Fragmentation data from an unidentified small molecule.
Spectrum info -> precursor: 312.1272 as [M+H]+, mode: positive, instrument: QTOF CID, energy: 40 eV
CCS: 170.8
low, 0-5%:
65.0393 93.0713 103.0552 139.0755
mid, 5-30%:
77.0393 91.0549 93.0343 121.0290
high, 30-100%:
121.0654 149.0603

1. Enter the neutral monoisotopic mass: 311.1191
2. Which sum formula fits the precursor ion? C15H22NO4S+
3. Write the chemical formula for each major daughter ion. 149.0603 C9H9O2+; 121.0654 C8H9O+; 121.0290 C7H5O2+
4. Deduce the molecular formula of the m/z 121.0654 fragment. C8H9O+
5. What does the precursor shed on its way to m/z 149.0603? C6H13NO2S
6. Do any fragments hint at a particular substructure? 77.0393 = phenyl
7. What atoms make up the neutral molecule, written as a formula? C15H21NO4S
8. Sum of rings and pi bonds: 6
9. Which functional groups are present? amide; sulfone; benzene ring; piperidine
10. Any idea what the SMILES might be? CCOc1cccc(C(=O)N2CCCC(S(C)(=O)=O)C2)c1
